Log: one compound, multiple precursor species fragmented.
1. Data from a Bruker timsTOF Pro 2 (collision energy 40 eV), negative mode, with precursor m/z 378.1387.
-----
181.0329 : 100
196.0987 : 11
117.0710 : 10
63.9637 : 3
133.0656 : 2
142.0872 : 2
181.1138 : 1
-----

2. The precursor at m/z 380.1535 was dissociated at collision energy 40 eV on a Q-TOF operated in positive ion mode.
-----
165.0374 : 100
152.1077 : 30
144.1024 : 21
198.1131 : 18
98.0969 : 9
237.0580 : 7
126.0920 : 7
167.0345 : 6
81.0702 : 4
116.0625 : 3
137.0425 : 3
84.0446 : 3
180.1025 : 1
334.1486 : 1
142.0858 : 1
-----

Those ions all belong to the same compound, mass 379.1460 from 378.1387 as [M-H]-, 379.1462 from 380.1535 as [M+H]+.
Question: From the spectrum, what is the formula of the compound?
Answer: C19H25NO5S
Question: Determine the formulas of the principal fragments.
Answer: from the [M-H]- precursor, 196.0987 C10H14NO3-; 181.0329 C9H9O2S-; 117.0710 C9H9-; 63.9637 O2S-
Question: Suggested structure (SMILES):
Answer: CC1(C(=O)O)CCN(C(=O)CCS(=O)(=O)c2ccc3c(c2)CCC3)CC1
Question: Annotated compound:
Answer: 1-[3-(2,3-dihydro-1H-indene-5-sulfonyl)propanoyl]-4-methylpiperidine-4-carboxylic acid
